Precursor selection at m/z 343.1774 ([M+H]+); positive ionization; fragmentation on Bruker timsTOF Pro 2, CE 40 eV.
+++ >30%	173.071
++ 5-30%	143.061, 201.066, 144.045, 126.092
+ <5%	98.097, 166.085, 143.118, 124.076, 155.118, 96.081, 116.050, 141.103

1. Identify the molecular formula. C18H22N4O3
2. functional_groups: amide, benzene ring, piperidine, pyrimidine
3. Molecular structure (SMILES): Cc1cccc2c(=O)n(CC(=O)N3CC(C(N)=O)CCC3C)cnc12
